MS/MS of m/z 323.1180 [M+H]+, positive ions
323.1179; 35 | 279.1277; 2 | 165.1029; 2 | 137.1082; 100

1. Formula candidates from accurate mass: C11H19FN4O4S (-1.2 ppm), C14H18N4O3S (+2.4 ppm), C14H18F4N2S (-6.1 ppm), C10H20F2O9 (+9.9 ppm); 62 CHNOPSFCl formulas within 10 ppm
2. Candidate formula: C14H18N4O3S
3. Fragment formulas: 137.1082 C8H13N2+
4. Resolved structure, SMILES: Cc1nn(C)c(C)c1C(C)C(=O)NCc1nc(C(=O)O)cs1
5. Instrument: Bruker timsTOF Pro 2
6. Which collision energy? 20 eV
7. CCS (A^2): 166.9
